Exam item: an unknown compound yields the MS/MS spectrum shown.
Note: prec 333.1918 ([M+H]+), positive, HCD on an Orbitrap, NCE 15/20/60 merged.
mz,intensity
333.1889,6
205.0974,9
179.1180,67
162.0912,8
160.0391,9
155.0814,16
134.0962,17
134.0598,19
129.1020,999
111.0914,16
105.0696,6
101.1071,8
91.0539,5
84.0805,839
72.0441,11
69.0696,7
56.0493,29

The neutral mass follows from [M+H]+ as 333.1918 - 1.0073 = 332.1845 Da.
Mass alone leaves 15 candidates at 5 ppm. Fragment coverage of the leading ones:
C17H24N4O3 -1.0 ppm, 100%
C12H25ClN8O +1.6 ppm, 99%
C11H25N8O2P +2.2 ppm, 99%
C10H24N10OS -3.0 ppm, 99%
C10H21FN10O2 +3.7 ppm, 100%
Equal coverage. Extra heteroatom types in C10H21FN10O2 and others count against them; C17H24N4O3 stands (-1.0 ppm, RDBE 8).
Interpretation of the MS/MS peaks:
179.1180 C10H15N2O+, loss of C7H10N2O2
129.1020 C6H13N2O+, loss of C11H12N2O2
84.0805 C5H10N+, loss of C12H15N3O3
Verdict: N,N-dimethyl-4-({[(2-oxoazepan-3-yl)carbamoyl]amino}methyl)benzamide, formula C17H24N4O3, SMILES CN(C)C(=O)c1ccc(CNC(=O)NC2CCCCNC2=O)cc1.
